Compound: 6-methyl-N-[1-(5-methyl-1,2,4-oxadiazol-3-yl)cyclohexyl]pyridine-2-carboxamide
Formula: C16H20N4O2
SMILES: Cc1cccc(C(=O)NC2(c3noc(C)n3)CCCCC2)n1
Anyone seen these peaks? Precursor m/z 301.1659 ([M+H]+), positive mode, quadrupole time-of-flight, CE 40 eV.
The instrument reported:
<ms2>
<ion peak_mz="79.055" intensity="10" ion="C6H7+"/>
<ion peak_mz="81.071" intensity="20" ion="C6H9+"/>
<ion peak_mz="92.050" intensity="100" ion="C6H6N+"/>
<ion peak_mz="106.066" intensity="8" ion="C7H8N+"/>
<ion peak_mz="120.045" intensity="36" ion="C7H6NO+"/>
<ion peak_mz="123.092" intensity="47" ion="C7H11N2+"/>
<ion peak_mz="137.072" intensity="17" ion="C7H9N2O+"/>
<ion peak_mz="199.123" intensity="7" ion="C13H15N2+"/>
</ms2>
